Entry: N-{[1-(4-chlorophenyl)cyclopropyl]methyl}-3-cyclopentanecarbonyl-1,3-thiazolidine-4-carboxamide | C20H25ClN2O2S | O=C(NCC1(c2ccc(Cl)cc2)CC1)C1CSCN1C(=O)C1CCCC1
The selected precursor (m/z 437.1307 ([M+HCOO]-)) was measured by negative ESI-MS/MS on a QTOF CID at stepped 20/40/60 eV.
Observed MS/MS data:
(391.1262; 100)|(266.0418; 60)|(249.0809; 20)|(276.1167; 16)|(138.0927; 10)|(295.0689; 9)|(156.0493; 6)
CCS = 200.7
